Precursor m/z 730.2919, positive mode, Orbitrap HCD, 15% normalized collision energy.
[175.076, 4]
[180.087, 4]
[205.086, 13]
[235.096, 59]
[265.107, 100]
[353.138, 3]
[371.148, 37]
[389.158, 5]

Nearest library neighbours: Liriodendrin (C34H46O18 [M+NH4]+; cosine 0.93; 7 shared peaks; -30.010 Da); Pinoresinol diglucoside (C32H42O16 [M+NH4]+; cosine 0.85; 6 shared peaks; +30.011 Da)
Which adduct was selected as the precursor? [M+NH4]+
Composition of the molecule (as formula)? C33H44O17
Determine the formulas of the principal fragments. 389.158 C21H25O7+; 371.148 C21H23O6+; 265.107 C14H17O5+; 235.096 C13H15O4+; 205.086 C12H13O3+
Class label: Lignan glycosides
Predicted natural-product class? Shikimates and Phenylpropanoids / Lignans / Furofuranoid lignans
Inferred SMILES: COc1cc(C2OCC3C(c4cc(OC)c(OC5OC(CO)C(O)C(O)C5O)c(OC)c4)OCC23)ccc1OC1OC(CO)C(O)C(O)C1O
Name: (+)-Medioresinol Di-O-
